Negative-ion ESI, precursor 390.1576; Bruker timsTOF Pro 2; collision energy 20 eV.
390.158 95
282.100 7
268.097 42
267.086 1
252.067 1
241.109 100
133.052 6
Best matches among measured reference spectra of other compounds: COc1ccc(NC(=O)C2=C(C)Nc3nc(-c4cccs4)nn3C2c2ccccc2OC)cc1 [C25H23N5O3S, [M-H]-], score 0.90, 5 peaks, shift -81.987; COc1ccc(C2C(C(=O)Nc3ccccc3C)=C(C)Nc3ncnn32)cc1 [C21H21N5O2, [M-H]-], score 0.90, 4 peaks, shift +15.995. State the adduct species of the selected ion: [M-H]-. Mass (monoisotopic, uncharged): 391.1644. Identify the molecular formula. C21H21N5O3. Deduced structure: COc1cccc(C2C(C(=O)Nc3ccccc3OC)=C(C)Nc3ncnn32)c1.
